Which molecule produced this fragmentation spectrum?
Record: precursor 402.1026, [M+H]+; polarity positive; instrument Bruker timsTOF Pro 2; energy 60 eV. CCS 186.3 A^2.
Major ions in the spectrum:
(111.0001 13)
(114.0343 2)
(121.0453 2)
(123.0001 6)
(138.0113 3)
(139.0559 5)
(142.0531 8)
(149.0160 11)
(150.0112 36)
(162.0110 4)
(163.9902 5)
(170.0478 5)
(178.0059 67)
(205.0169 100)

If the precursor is [M+H]+, then M = 402.1026 - 1.0073 = 401.0953 Da.
formula_candidates=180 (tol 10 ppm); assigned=C20H17ClFN3O3; error=+2.7 ppm; rdbe=13
Proposed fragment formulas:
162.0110 C9H5ClN+, loss of C11H13FN2O3
139.0559 C8H8FO+, loss of C12H10ClN3O2
111.0001 C6H4Cl+, loss of C14H14FN3O3
Assign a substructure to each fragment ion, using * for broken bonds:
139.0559 *C(=O)C(*)c1ccc(F)cc1
111.0001 *c1ccc(Cl)cc1
What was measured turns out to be COC(=O)C(CNC(=O)c1c[nH]nc1-c1ccc(Cl)cc1)c1ccc(F)cc1, i.e. C20H17ClFN3O3.
